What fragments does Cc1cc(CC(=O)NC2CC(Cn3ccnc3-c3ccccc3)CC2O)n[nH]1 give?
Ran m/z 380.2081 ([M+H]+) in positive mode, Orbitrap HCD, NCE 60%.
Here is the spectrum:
Tall [over 30%] | 95.0601 [C5H7N2+], 96.0805 [C6H10N+], 113.0707, 122.0710 [C6H8N3+], 123.0550 [C6H7N2O+], 145.0758 [C9H9N2+]
Medium [5 to 30%] | 79.0540 [C6H7+], 97.0646 [C6H9O+], 114.0912 [C6H12NO+], 133.0645
Short [up to 5%] | 69.0696 [C5H9+], 81.0570 [C5H7N+], 94.0648 [C6H8N+], 104.0492 [C7H6N+], 188.1063
